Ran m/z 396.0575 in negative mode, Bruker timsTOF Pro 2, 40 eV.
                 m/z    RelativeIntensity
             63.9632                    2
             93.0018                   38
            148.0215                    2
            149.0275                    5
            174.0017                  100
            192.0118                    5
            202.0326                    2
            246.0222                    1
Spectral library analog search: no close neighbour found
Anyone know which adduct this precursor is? [M-H]-
Formula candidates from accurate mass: C17H19NO6S2 (-1.5 ppm), C12H12ClF4N7O2 (-7.4 ppm), C11H21ClFNO9S (+9.6 ppm); 196 CHNOPSFCl formulas within 10 ppm
Candidate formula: C17H19NO6S2
What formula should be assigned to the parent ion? C17H18NO6S2-
Can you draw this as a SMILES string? CC(C(=O)Nc1ccc2sc(C(=O)O)cc2c1)S(=O)(=O)C1CCOCC1
